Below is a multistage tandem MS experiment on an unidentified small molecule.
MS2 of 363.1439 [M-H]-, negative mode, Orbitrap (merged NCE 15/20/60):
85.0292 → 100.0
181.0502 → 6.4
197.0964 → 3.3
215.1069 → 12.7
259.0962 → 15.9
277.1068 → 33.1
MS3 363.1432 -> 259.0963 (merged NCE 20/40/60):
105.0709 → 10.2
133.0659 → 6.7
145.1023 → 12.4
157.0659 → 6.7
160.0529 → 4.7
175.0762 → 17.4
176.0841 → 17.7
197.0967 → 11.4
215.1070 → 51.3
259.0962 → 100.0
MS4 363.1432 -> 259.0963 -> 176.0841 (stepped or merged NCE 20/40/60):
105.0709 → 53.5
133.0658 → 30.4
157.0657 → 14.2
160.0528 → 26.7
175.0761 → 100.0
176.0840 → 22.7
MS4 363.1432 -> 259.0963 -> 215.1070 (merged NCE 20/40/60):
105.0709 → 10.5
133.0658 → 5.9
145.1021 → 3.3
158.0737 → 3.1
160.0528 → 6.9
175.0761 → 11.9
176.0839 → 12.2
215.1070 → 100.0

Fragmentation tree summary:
C19H23O7- -(C4H8O3)-> C15H15O4- -(C4H3O2)-> C11H12O2-
C19H23O7- -(C4H8O3)-> C15H15O4- -(CO2)-> C14H15O2-
formula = C19H24O7
class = Lipids and lipid-like molecules > Prenol lipids > Terpene lactones
smiles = C=C(C)C(=O)OC1CC(C)(O)C(=O)CC(O)C(C)=CC2OC(=O)C(=C)C21
